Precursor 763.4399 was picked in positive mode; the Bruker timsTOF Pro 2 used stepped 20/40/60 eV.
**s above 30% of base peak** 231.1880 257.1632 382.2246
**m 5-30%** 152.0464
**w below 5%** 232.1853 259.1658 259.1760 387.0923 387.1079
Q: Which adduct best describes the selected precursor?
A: [2M+H]+
Q: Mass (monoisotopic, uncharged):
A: 381.2165
Q: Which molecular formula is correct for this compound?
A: C21H27N5O2
Q: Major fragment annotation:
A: 382.2246 C21H28N5O2+; 257.1632 C16H21N2O+; 152.0464 C6H6N3O2+
Q: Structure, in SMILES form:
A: COc1nccc(NC(=O)N2CCC3(CCN(Cc4ccccc4)CC3)C2)n1
